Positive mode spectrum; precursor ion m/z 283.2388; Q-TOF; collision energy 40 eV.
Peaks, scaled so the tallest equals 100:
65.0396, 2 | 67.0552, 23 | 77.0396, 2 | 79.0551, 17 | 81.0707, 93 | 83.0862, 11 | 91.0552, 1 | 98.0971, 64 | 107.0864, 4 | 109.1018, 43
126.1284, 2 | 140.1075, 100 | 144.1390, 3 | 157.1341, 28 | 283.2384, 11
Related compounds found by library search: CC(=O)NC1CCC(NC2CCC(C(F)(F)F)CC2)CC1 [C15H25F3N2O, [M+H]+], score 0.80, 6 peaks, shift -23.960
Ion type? [M+H]+
So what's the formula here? C16H30N2O2
Product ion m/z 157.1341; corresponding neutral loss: C8H14O
Functional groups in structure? amide; alcohol; secondary amine
2D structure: CC(=O)NC1CCC(NC2CCCCCC2CO)CC1
Library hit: N-(4-{[2-(hydroxymethyl)cycloheptyl]amino}cyclohexyl)acetamide
